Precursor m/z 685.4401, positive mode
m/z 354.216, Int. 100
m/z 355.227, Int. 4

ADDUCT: [2M+Na]+
FORMULA: C19H29N3O2
PRECURSOR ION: C38H58N6NaO4+
FRAGMENTS: 354.216 C19H29N3NaO2+
INSTRUMENT: Bruker timsTOF Pro 2
COLLISION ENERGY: stepped 20/40/60 eV
CCS: 286.4
